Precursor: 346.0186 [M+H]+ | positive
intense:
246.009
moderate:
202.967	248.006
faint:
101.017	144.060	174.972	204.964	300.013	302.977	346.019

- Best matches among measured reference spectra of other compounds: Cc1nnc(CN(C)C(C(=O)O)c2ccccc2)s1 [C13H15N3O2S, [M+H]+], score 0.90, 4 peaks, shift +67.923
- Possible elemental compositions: C21H9Cl2N (+0.3 ppm), C10H16ClNO6S2 (+1.6 ppm), C13H13Cl2N3O2S (+2.2 ppm), C9H6ClF2N9S (-3.0 ppm), C11H6F3N5O3S (-8.8 ppm); 115 CHNOPSFCl formulas within 10 ppm
- Identify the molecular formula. C13H13Cl2N3O2S
- Propose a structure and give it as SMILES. Cc1nnc(CN(C)C(C(=O)O)c2ccc(Cl)c(Cl)c2)s1
- Instrument: Bruker timsTOF Pro 2
- Energy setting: 20 eV
- CCS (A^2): 174.0
